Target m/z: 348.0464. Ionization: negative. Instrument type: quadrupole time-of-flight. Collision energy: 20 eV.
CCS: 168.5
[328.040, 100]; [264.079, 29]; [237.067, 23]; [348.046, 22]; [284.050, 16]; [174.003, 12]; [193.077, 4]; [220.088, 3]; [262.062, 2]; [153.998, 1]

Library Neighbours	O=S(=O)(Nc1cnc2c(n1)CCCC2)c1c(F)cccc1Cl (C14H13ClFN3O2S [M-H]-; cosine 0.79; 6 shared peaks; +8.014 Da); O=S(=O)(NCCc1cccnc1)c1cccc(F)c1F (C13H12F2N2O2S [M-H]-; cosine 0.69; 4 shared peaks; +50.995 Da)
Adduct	[M-H]-
Formula	C15H12FN3O4S
Neutral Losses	FH (hydrogen fluoride) to 328.040
Smiles	O=C(O)c1ccc2[nH]c(CNS(=O)(=O)c3ccccc3F)nc2c1
